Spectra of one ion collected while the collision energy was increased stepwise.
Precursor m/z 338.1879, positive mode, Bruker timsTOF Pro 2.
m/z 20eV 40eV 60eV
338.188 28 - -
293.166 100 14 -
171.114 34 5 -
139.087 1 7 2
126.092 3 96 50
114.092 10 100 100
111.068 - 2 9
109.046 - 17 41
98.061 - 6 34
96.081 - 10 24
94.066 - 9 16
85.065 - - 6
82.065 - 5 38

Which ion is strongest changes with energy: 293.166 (C16H22FN2O2+) at the low end, 114.092 (C6H12NO+) at the high end.
1. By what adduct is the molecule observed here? [M+H]+
2. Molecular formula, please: C17H24FN3O3
3. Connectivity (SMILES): c1cccc(CN(C)C(=O)CN2CCCC2(COC)C(N)=O)c1F
